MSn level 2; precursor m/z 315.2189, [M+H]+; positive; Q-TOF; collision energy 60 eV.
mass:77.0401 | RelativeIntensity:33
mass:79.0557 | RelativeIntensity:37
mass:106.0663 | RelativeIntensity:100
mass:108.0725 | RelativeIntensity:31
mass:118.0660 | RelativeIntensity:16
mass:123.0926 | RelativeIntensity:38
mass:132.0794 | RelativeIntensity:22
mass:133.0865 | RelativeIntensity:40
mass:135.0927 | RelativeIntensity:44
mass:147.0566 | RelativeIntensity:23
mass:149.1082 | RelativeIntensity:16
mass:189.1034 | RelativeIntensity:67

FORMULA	C18H26N4O
FRAGMENTS	189.1034 C11H13N2O+; 135.0927 C8H11N2+; 123.0926 C7H11N2+; 106.0663 C7H8N+; 79.0557 C6H7+
SMILES	c1(NC(=O)CCCn2ccnc2C)cccc(N(C)C(C)C)c1
